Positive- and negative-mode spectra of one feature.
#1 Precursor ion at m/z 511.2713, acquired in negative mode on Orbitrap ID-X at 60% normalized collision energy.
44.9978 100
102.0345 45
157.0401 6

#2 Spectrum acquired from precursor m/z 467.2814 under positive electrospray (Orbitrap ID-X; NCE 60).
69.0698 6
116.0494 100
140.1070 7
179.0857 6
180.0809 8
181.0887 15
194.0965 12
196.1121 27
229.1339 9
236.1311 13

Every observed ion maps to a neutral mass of 466.2731 from 511.2713 as [M+HCOO]-; 466.2741 from 467.2814 as [M+H]+.
1. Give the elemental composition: C30H34N4O
2. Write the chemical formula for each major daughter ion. from the [M+H]+ precursor, 236.1311 C16H16N2+; 196.1121 C14H14N+; 194.0965 C14H12N+; 181.0887 C13H11N+; 116.0494 C8H6N+
3. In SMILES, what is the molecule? N#Cc1ccc(CNC(=O)CCCCCN2CCN(c3ccccc3-c3ccccc3)CC2)cc1
